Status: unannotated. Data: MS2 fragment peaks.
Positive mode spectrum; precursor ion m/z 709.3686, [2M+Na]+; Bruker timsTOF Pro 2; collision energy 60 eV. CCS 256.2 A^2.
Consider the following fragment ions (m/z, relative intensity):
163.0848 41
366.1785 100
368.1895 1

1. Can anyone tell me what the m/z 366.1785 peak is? C19H25N3NaO3+
2. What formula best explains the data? C19H25N3O3
3. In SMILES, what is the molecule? COc1cccc(C2CC2CNC(=O)N2CC(N3CCCC3=O)C2)c1
